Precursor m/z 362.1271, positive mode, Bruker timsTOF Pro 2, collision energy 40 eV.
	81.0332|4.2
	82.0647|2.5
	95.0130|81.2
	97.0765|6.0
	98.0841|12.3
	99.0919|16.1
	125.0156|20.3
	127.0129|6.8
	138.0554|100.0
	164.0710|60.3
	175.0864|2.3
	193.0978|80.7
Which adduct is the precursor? [M+H]+. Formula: C18H20ClN3O3. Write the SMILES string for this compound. O=C(CN1CCN(C(=O)c2ccco2)CC1)NCc1ccc(Cl)cc1.
